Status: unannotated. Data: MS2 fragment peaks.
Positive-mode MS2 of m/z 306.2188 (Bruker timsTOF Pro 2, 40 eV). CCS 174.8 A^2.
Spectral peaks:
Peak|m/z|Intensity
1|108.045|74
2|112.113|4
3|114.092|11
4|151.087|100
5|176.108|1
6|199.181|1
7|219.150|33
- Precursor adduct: [M+H]+
- Fragment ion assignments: 219.150 C13H19N2O+, 151.087 C8H11N2O+, 114.092 C6H12NO+, 112.113 C7H14N+, 108.045 C6H6NO+
- Neutral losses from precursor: C4H9NO (morpholine) to 219.150
- What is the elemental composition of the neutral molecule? C17H27N3O2
- What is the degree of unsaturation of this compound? 6
- Give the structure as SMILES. Cc1[nH]ccc1C(=O)N(CCN1CCOCC1)C1CCCC1
